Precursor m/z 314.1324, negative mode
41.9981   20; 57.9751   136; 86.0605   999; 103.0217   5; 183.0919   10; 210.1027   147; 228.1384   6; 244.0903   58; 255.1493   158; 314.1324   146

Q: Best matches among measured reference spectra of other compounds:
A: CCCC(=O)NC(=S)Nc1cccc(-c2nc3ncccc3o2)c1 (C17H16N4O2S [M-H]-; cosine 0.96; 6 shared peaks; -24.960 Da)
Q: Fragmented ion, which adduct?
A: [M-H]-
Q: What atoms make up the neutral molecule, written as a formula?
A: C17H21N3OS
Q: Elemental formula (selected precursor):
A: C17H20N3OS-
Q: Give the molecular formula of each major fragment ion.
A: 244.0903 C13H14N3S-, 86.0605 C4H8NO-, 57.9751 CNS-
Q: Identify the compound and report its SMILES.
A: CCCC(=O)NC(=S)Nc1ccc(C2(C#N)CCCC2)cc1
Q: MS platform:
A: Orbitrap ID-X
Q: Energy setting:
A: NCE 20
